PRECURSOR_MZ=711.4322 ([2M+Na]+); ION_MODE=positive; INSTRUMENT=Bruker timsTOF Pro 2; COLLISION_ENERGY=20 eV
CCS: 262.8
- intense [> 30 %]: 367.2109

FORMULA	C19H28N4O2
FRAGMENTS	367.2109 C19H28N4NaO2+
